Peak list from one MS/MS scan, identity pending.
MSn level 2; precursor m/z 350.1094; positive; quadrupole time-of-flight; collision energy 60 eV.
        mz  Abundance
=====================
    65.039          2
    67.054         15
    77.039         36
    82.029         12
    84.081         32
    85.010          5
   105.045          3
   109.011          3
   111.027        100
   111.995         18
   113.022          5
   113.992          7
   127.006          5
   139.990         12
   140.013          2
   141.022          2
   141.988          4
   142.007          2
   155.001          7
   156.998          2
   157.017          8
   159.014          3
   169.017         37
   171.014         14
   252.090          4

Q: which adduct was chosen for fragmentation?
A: [M+H]+
Q: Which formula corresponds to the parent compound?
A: C17H20ClN3OS
Q: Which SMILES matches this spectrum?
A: O=C(c1cnc(NCCc2ccsc2)c(Cl)c1)N1CCCCC1
